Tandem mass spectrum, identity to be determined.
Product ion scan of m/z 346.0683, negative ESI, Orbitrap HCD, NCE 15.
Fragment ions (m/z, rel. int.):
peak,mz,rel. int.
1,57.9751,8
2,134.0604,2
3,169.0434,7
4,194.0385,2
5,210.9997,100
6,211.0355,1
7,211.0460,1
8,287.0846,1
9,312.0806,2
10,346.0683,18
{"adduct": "[M-H]-", "formula": "C16H17N3O2S2", "smiles": "Cc1ccccc1C(=O)NC(=S)Nc1sc(C)c(C)c1C(N)=O"}
